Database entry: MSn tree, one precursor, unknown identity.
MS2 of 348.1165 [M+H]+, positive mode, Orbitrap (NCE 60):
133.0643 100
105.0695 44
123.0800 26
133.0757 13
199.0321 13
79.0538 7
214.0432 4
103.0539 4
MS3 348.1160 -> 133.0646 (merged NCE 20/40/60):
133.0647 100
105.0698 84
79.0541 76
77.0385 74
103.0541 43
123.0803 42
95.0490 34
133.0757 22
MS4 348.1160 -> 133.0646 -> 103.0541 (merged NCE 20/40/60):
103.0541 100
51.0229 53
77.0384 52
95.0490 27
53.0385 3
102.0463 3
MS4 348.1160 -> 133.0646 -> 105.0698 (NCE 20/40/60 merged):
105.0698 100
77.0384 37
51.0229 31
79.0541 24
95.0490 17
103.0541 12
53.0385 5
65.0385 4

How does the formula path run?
C20H18N3OS+ -(C11H9N3S)-> C9H9O+ -(CH2O)-> C8H7+
C20H18N3OS+ -(C11H9N3S)-> C9H9O+ -(CO)-> C8H9+
Which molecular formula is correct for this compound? C20H17N3OS
Proposed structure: Cc1ccc(C(=O)Nc2cccc(-c3cn4ccsc4n3)c2)cc1C
